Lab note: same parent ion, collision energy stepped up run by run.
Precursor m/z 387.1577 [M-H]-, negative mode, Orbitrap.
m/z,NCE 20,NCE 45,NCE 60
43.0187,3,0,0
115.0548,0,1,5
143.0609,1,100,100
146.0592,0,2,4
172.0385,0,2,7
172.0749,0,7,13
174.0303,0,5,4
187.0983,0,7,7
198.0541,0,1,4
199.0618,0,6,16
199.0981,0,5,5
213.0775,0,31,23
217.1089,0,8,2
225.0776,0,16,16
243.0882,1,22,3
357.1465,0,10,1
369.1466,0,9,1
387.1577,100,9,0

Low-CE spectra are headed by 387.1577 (C21H19N6O2-); high-CE spectra are headed by 143.0609 (C9H7N2-).
Candidate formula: C21H20N6O2. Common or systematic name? N-[2-(morpholin-4-yl)-1H-1,3-benzodiazol-5-yl]-3-phenyl-1H-pyrazole-4-carboxamide. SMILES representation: c1ccc(-c2[nH]ncc2C(=O)Nc2ccc3nc(N4CCOCC4)[nH]c3c2)cc1.
